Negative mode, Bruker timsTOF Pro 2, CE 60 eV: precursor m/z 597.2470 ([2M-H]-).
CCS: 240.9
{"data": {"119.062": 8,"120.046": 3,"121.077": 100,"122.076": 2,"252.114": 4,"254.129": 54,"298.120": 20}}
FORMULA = C16H17N3O3
PRECURSOR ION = C32H33N6O6-
FRAGMENTS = 298.120 C16H16N3O3-, 254.129 C15H16N3O-, 252.114 C15H14N3O-, 121.077 C7H9N2-, 119.062 C7H7N2-
NAME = 2-methyl-5-{4H,5H,6H,7H-pyrazolo[1,5-a]pyridine-3-amido}benzoic acid
SMILES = Cc1ccc(NC(=O)c2cnn3c2CCCC3)cc1C(=O)O
